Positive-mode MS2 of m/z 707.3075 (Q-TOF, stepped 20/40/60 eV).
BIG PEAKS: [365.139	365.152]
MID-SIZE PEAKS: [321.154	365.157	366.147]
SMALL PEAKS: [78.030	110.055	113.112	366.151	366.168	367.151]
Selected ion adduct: [2M+Na]+. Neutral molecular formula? C19H22N2O4. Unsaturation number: 10.
